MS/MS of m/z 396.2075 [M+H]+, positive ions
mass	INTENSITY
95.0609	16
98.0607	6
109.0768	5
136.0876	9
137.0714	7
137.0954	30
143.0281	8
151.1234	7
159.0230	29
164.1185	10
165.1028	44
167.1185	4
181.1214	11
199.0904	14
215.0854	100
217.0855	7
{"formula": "C18H29N5O3S", "precursor_ion": "C18H30N5O3S+", "fragments": "199.0904 C9H15N2OS+, 165.1028 C9H13N2O+, 164.1185 C9H14N3+, 151.1234 C9H15N2+, 143.0281 C5H7N2OS+, 137.0714 C7H9N2O+, 136.0876 C7H10N3+, 95.0609 C5H7N2+", "groups": "sulfonamide, pyrazole", "smiles": "Cc1nn(CC(C)C)c(C)c1S(=O)(=O)NC1CCCOC1c1cnn(C)c1", "instrument": "Bruker timsTOF Pro 2", "collision_energy": "40 eV", "ccs": "195.8"}
